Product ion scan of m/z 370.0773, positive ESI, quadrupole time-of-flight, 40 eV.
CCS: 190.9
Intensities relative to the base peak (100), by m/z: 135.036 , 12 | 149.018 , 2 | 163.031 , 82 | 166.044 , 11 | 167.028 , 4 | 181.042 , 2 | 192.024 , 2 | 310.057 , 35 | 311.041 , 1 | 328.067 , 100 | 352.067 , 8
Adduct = [M+H]+
Formula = C17H12FN5O2S
Smiles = N(C(C)=O)c1nc2ccc(NC(=O)c3cc(F)cc4[nH]cnc34)cc2s1
Name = N-(2-acetamido-1,3-benzothiazol-6-yl)-6-fluoro-1H-1,3-benzodiazole-4-carboxamide
